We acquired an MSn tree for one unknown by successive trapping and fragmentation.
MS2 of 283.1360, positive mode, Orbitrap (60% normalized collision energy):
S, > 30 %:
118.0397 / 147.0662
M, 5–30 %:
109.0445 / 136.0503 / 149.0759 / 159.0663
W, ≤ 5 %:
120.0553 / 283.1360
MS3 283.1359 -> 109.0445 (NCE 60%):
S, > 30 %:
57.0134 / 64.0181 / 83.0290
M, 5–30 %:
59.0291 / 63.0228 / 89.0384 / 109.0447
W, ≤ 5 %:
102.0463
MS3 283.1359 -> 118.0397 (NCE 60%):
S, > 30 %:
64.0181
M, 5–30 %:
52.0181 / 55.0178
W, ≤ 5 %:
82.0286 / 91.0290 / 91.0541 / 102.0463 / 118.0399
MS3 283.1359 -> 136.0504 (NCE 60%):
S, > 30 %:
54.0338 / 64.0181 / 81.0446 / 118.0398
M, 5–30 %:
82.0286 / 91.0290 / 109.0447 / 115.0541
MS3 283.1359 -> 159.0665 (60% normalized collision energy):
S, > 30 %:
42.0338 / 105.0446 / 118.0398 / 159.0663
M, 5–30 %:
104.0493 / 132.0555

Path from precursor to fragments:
C16H16FN4+ -(C9H10N4)-> C7H6F+
C16H16FN4+ -(C10H12FN)-> C6H4N3+
C16H16FN4+ -(C8H9F)-> C8H7N4+
1. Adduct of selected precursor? [M+H]+
2. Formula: C16H15FN4
3. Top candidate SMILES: Fc1ccccc1C1CCN(c2ncnc3[nH]ccc23)C1
